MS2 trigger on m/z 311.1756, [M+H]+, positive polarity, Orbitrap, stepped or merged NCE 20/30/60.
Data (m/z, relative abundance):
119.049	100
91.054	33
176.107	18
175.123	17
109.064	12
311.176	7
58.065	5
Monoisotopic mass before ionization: 310.1681. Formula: C19H22N2O2. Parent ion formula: C19H23N2O2+. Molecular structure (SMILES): Cc1ccccc1C(=O)NCC(C)NC(=O)c1ccccc1C.
